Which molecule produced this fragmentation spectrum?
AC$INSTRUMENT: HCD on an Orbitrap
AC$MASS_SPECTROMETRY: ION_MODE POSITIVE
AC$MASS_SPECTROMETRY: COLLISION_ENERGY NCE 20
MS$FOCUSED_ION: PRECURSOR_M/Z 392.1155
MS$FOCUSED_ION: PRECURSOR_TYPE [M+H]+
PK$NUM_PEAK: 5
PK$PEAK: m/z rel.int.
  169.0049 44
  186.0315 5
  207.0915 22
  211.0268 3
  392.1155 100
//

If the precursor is [M+H]+, then M = 392.1155 - 1.0073 = 391.1082 Da.
Taking C22H18ClN3O2 from the 72 candidates at 5 ppm (-1.4 ppm error, RDBE 15).
Explaining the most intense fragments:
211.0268 C9H8ClN2O2+, loss of C13H11N
207.0915 C14H11N2+, loss of C8H8ClNO2
186.0315 C8H9ClNO2+, loss of C14H10N2
169.0049 C8H6ClO2+, loss of C14H13N3
Parts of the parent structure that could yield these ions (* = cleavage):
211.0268 *C=NNC(=O)c1cc(Cl)ccc1OC
207.0915 *N=Cc1ccc2c(c1)c1ccccc1n2C
186.0315 *NC(=O)c1cc(Cl)ccc1OC
169.0049 *C(=O)c1cc(Cl)ccc1OC
Taken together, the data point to O=C(NN=Cc1ccc2c(c1)c1ccccc1n2C)c1cc(Cl)ccc1OC (C22H18ClN3O2).
